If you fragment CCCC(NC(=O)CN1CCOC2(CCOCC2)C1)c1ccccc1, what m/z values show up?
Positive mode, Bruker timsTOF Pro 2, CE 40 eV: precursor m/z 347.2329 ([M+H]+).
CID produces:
72.0450  3% C3H6NO+;
74.0604  3% C3H8NO+;
91.0547  100% C7H7+;
97.0655  14% C6H9O+;
101.0714  7% C4H9N2O+;
125.0843  5% C7H11NO+;
133.1018  4% C10H13+;
170.1182  61% C9H16NO2+
Collision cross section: 191.9
